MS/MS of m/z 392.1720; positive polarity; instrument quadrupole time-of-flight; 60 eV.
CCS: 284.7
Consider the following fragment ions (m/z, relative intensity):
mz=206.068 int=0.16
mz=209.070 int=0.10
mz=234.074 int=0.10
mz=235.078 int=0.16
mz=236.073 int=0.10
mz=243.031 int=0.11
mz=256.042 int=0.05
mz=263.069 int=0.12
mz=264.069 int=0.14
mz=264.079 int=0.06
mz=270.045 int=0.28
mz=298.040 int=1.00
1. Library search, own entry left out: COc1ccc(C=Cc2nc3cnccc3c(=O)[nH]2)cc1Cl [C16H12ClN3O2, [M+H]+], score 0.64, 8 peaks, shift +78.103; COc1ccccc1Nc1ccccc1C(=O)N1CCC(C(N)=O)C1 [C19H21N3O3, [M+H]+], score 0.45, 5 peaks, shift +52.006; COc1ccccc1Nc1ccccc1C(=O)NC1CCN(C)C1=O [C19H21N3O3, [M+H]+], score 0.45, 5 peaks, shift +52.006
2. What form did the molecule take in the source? [M+H]+
3. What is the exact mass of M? 391.1644
4. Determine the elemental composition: C21H21N5O3
5. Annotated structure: Cc1c(C(=O)N2Cc3ccccc3CC2C(N)=O)nnn1-c1ccc(OC)cc1
